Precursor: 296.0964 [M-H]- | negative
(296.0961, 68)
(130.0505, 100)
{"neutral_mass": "297.1035", "candidate_formulas": "C14H19NO4S (+0.7 ppm), C9H14F3N5O3 (-4.0 ppm), C10H19NO9 (-7.8 ppm); 33 CHNOPSFCl formulas within 10 ppm", "formula": "C14H19NO4S", "fragments": "130.0505 C5H8NO3-", "rdbe": "6", "name": "4-[4-(5-methylthiophen-2-yl)butanoyl]morpholine-2-carboxylic acid", "smiles": "Cc1ccc(CCCC(=O)N2CCOC(C(=O)O)C2)s1", "instrument": "Bruker timsTOF Pro 2", "collision_energy": "stepped 20/40/60 eV", "ccs": "183.9"}
